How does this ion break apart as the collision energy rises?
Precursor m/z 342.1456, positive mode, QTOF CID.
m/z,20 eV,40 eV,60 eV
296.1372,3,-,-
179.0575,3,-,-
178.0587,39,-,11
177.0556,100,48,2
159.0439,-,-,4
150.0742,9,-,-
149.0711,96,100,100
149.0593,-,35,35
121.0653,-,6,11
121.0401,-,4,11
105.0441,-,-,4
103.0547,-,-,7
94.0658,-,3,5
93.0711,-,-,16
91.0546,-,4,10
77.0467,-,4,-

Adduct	[M+H]+
Fragments	177.0556 C10H9O3+, 149.0593 C9H9O2+, 121.0653 C8H9O+, 121.0401 C6H5N2O+, 93.0711 C7H9+, 91.0546 C7H7+
Formula	C18H19N3O4
Smiles	O=C(NC(C(=O)O)c1ccc2c(c1)CCO2)c1cnn2c1CCCC2
